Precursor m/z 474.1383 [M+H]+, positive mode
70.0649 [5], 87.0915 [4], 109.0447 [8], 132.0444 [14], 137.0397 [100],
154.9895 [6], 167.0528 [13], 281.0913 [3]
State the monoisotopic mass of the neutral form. 473.1306. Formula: C27H21ClFN3O2. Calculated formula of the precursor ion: C27H22ClFN3O2+. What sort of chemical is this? Benzene and substituted derivatives / Anilides. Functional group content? amide, benzene ring, aryl fluoride, aryl chloride. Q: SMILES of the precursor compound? Cc1ccc(F)cc1C(=O)Nc1ccc(C(=O)N2Cc3cccn3Cc3ccccc32)c(Cl)c1. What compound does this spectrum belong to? Lixivaptan. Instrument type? Orbitrap ID-X. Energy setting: NCE 60.
